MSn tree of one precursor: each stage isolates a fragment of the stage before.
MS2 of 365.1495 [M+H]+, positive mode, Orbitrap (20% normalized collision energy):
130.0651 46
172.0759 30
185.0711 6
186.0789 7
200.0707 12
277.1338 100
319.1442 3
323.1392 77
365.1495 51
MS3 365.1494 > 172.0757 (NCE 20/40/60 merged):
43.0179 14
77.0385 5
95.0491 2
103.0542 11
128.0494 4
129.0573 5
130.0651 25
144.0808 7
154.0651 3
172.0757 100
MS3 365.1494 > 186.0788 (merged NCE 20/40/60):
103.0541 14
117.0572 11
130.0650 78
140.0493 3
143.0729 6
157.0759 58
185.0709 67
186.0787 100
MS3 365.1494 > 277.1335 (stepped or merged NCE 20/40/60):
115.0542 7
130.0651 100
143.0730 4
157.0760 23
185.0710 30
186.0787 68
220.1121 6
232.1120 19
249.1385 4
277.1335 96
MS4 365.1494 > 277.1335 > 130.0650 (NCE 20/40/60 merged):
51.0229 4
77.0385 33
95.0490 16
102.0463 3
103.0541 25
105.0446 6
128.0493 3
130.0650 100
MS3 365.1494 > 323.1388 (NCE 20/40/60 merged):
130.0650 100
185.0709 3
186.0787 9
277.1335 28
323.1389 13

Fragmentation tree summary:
C21H21N2O4+ -(C10H11NO3)-> C11H10NO+
C21H21N2O4+ -(C10H11O3)-> C11H10N2O+
C21H21N2O4+ -(C3H4O3)-> C18H17N2O+ -(C9H9NO)-> C9H8N+
C21H21N2O4+ -(C2H2O)-> C19H19N2O3+
1. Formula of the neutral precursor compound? C21H20N2O4
2. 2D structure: CC(=O)c1cn(CC(=O)NC(Cc2ccccc2)C(=O)O)c2ccccc12
3. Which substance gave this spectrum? EiM08-11072
